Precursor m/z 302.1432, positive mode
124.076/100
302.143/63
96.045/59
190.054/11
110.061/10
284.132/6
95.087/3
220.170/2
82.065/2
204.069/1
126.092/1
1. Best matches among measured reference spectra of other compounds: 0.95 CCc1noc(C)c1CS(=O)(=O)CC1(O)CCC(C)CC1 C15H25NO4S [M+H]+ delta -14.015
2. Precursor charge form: [M+H]+
3. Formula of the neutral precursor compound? C14H23NO4S
4. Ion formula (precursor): C14H24NO4S+
5. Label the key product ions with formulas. 190.054 C7H12NO3S+, 124.076 C7H10NO+, 96.045 C5H6NO+
6. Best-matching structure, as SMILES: CCc1noc(C)c1CS(=O)(=O)CC1(O)CCCCC1
7. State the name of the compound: 1-{[(3-ethyl-5-methyl-1,2-oxazol-4-yl)methanesulfonyl]methyl}cyclohexan-1-ol
8. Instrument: Bruker timsTOF Pro 2
9. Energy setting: 20 eV
10. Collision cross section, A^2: 171.3
